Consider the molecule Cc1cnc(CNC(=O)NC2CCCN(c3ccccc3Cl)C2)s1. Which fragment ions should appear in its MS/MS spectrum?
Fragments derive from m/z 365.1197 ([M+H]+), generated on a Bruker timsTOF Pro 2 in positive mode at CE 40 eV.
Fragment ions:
Strong (>30%): [194.0735 [C11H13ClN+] / 112.0220 [C5H6NS+]]
Medium (5-30%): [237.0795 [C12H14ClN2O+] / 166.0422 [C9H9ClN+] / 155.0279 [C6H7N2OS+] / 129.0486 [C5H9N2S+]]
Weak (<5%): [140.0263 [C7H7ClN+] / 138.0107 [C7H5ClN+]]
CCS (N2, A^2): 184.7
